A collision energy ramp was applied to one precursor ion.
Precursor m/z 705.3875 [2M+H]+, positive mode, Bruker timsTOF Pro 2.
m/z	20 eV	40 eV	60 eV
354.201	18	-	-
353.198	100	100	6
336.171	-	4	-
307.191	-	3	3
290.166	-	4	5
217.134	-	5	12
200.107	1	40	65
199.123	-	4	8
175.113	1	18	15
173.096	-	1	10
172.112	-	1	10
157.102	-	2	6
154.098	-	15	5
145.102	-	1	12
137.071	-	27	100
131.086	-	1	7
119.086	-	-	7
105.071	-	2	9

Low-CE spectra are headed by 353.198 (C20H25N4O2+); high-CE spectra are headed by 137.071 (C7H9N2O+).
Formula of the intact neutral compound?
C20H24N4O2
Enter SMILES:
CC(C)c1cc(-c2nc(C3(c4ccc(C)cc4)CCOCC3)no2)n[nH]1
